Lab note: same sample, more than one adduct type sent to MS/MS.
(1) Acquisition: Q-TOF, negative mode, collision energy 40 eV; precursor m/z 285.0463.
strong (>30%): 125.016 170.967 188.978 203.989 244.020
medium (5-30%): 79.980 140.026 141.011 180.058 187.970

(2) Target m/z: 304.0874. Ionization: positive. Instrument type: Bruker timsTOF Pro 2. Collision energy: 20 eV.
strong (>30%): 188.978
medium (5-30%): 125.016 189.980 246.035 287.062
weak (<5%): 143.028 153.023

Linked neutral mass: 286.0536 from 285.0463 as [M-H]-; 286.0536 from 304.0874 as [M+NH4]+
formula: C12H15ClN2O2S
fragments: from the [M-H]- precursor, 244.020 C10H11ClNO2S-; 203.989 C7H7ClNO2S-; 188.978 C7H6ClO2S-; 170.967 C7H4ClOS-; 125.016 C7H6Cl-
smiles: CCC(CC#N)NS(=O)(=O)c1ccc(Cl)cc1C
